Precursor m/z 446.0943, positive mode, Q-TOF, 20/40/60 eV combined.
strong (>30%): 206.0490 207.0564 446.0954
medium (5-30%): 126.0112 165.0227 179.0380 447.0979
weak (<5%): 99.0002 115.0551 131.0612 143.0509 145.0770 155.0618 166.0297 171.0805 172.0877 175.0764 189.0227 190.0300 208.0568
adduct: [M+H]+
formula: C21H20ClN3O4S
rdbe: 13
smiles: COC(=O)C1(c2ccc(S(=O)(=O)Nc3cc(C)nn3-c3ccc(Cl)cc3)cc2)CC1
